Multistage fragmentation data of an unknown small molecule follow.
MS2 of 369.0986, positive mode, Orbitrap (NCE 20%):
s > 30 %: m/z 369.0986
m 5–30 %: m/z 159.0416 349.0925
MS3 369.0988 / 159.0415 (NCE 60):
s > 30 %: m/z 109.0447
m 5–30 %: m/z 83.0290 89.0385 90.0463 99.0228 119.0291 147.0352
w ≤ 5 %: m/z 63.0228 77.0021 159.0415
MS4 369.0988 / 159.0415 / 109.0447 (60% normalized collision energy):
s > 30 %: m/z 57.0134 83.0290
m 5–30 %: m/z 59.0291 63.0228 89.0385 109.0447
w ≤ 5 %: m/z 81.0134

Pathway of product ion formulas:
C16H16F3N4OS+, minus C8H10N4OS gives C8H6F3+, minus CF2 gives C7H6F+
1. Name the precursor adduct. [M+H]+
2. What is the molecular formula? C16H15F3N4OS
3. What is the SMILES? S(Cc1cccc(C(F)(F)F)c1)c1n[nH]c2nc(=O)cc(CCC)n12
